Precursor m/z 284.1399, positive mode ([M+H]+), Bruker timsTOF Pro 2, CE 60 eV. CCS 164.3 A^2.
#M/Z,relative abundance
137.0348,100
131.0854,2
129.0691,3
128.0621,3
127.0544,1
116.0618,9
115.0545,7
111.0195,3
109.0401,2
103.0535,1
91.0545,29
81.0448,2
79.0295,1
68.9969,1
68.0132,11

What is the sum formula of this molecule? C16H17N3O2. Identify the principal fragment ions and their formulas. 137.0348 C6H5N2O2+; 129.0691 C10H9+; 128.0621 C10H8+; 116.0618 C9H8+; 115.0545 C9H7+; 111.0195 C4H3N2O2+; 91.0545 C7H7+; 68.0132 C3H2NO+. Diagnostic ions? 91.0545 = benzyl/tropylium. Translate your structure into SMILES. CC1c2ccccc2CCN1C(=O)c1cc2n(n1)CCO2.
